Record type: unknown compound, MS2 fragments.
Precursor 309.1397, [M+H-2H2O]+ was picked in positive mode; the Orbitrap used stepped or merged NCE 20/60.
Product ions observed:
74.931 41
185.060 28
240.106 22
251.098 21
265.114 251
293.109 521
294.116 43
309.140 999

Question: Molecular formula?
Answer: C22H20N2O2
Question: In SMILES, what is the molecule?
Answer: c1(C)ccccc1N1CC(C(=O)Nc2ccc3ccccc3c2)CC1=O
